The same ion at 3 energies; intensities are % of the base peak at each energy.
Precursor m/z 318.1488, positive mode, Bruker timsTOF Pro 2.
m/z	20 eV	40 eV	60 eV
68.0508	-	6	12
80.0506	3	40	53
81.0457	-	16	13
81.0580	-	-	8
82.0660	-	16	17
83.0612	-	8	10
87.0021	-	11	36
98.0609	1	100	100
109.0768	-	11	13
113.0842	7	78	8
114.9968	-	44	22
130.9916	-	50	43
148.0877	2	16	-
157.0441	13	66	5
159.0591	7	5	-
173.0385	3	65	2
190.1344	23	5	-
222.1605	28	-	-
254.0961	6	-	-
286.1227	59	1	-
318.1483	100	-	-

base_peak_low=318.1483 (C13H24N3O4S+); base_peak_high=98.0609 (C5H8NO+)
Q: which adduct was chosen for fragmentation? [M+H]+
Formula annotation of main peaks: 286.1227 C12H20N3O3S+; 173.0385 C6H9N2O2S+; 157.0441 C6H9N2OS+; 130.9916 C3H3N2O2S+; 114.9968 C3H3N2OS+; 113.0842 C6H11NO+; 109.0768 C6H9N2+; 98.0609 C5H8NO+
Neutral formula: C13H23N3O4S
What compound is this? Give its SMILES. C1C(OC)CN(S(=O)(=O)c2cn(C(C)C)cn2)C1COC
